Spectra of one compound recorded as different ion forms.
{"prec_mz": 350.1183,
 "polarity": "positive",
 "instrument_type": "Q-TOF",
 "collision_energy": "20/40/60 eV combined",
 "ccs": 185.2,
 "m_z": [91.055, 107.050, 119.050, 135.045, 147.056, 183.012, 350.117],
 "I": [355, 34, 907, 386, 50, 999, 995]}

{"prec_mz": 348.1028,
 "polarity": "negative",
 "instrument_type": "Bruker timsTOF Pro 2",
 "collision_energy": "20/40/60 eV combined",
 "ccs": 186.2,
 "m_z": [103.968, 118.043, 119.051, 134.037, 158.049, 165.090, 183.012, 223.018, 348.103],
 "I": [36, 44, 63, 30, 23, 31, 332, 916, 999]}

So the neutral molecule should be 349.1110 from 350.1183 as [M+H]+; 349.1101 from 348.1028 as [M-H]-.
formula	C16H19N3O4S
fragments	from the [M-H]- precursor, 183.012 C8H7O3S-, 119.051 C8H7O-
name	N-(5-cyclohexyl-1,3,4-oxadiazol-2-yl)-2,3-dihydro-1-benzofuran-5-sulfonamide
smiles	O=S(=O)(Nc1nnc(C2CCCCC2)o1)c1ccc2c(c1)CCO2
